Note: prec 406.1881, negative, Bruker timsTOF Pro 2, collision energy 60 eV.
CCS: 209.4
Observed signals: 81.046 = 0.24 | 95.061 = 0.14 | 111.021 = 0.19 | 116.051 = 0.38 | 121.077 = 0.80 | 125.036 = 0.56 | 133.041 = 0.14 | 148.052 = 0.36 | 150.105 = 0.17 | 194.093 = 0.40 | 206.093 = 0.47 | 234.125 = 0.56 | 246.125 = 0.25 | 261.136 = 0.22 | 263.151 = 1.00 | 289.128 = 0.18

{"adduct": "[M-H]-", "neutral_mass": "407.1957", "precursor_ion": "C22H24N5O3-", "fragments": "150.105 C8H12N3-; 148.052 C7H6N3O-; 121.077 C7H9N2-; 116.051 C8H6N-; 81.046 C4H5N2-", "formula": "C22H25N5O3", "rdbe": "13", "groups": "amide, nitrile, benzene ring, piperidine, morpholine, pyrazole", "smiles": "Cc1cc(C#N)ccc1C(=O)N1CCCC(c2n[nH]cc2C(=O)N2CCOCC2)C1"}
